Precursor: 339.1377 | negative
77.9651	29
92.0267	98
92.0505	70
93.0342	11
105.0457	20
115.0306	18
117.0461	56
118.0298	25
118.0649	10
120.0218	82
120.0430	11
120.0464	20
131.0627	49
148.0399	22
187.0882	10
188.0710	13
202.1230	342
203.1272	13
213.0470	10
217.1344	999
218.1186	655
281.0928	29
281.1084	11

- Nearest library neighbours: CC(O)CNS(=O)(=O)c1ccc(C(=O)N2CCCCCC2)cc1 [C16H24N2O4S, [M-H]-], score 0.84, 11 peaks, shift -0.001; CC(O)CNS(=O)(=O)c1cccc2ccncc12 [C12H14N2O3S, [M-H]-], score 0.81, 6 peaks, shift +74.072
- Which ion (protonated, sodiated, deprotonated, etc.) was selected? [M-H]-
- Possible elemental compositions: C17H17FN6O (+0.6 ppm), C16H24N2O4S (-2.1 ppm), C14H29O5PS (-6.9 ppm), C21H21FO3 (-7.3 ppm), C14H21FN6OS (-9.4 ppm); 60 CHNOPSFCl formulas within 10 ppm
- Top-ranked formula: C16H24N2O4S
- Assign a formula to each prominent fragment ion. 202.1230 C13H16NO-; 92.0505 C6H6N-; 92.0267 C6H4O-
- SMILES: CC(CO)NS(=O)(=O)c1ccc(C(=O)N2CCC(C)(C)C2)cc1
- MS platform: Bruker timsTOF Pro 2
- CE: 60 eV
- CCS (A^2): 186.2
